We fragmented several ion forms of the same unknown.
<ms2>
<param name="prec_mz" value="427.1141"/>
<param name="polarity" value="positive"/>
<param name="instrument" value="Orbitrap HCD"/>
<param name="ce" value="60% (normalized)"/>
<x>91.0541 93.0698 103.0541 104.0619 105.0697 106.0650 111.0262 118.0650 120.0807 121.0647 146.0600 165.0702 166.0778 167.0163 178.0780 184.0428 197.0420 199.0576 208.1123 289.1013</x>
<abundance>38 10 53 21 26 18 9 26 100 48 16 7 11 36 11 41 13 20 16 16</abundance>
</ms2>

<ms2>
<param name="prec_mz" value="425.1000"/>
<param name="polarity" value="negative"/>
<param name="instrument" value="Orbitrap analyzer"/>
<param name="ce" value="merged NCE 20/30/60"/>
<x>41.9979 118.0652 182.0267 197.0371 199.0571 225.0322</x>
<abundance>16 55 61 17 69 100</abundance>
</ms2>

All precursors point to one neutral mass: 426.1068 from 427.1141 as [M+H]+, 426.1073 from 425.1000 as [M-H]-.
{"formula": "C22H22N2O3S2", "fragments": "from the [M-H]- precursor, 41.9979 CNO-", "class": "Benzenesulfonamides", "smiles": "NS(=O)(=O)c1ccc(CCNC(=O)C(Sc2ccccc2)c2ccccc2)cc1"}
